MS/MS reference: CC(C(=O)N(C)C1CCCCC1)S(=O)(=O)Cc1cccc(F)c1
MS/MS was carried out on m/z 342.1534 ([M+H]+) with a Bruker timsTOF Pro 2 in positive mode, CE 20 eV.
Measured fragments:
strong (>30%): 109.045 [C7H6F+] 260.075 [C11H15FNO3S+]
medium (5-30%): 134.028 [C4H8NO2S+] 195.106 196.114 262.073 342.154 [C17H25FNO3S+]
weak (<5%): 77.006 [C2H5OS+] 169.147 [C10H19NO+] 242.065 [C11H13FNO2S+]
